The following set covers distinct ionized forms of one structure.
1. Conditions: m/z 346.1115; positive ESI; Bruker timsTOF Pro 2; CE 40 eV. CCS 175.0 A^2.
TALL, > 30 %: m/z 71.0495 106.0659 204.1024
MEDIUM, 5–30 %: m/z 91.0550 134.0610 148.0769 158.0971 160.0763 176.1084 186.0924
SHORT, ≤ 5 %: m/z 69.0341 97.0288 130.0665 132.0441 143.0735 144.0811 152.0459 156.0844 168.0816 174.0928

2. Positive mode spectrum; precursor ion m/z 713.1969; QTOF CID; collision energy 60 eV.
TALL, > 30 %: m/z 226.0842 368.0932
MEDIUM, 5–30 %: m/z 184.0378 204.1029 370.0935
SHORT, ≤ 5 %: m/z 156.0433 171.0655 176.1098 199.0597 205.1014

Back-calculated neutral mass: 345.1042 from 346.1115 as [M+H]+; 345.1038 from 713.1969 as [2M+Na]+.
- Which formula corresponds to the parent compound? C18H19NO4S
- Fragment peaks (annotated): from the [M+H]+ precursor, 204.1024 C12H14NO2+; 176.1084 C11H14NO+; 134.0610 C8H8NO+; 106.0659 C7H8N+; 71.0495 C4H7O+
- Output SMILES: C1CCC(C(=O)Nc2ccccc2CS(=O)(=O)c2ccccc2)O1
